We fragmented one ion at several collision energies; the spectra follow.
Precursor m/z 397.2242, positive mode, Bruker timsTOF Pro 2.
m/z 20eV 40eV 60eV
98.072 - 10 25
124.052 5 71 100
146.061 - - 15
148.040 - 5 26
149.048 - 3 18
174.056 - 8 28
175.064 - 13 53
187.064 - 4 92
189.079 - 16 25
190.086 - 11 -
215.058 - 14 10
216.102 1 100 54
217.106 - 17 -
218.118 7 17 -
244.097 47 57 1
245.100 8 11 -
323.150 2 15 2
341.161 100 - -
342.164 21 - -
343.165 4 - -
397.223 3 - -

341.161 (C18H21N4O3+) is most intense at low collision energy but is overtaken by 124.052 (C5H6N3O+) at high collision energy.
Which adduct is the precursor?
[M+H]+
Annotate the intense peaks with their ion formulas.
341.161 C18H21N4O3+; 323.150 C18H19N4O2+; 244.097 C14H14NO3+; 218.118 C13H16NO2+; 216.102 C13H14NO2+; 190.086 C11H12NO2+; 174.056 C10H8NO2+; 146.061 C9H8NO+
Suggest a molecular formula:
C22H28N4O3
What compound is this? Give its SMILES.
c12[nH]c(C(=O)Nc3cc(C)nn3C(C)(C)C)cc1c(OCC)cc1c2OC(C)C1
Compound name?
N-(1-tert-butyl-3-methyl-1H-pyrazol-5-yl)-5-ethoxy-2-methyl-2H,3H,8H-furo[3,2-g]indole-7-carboxamide
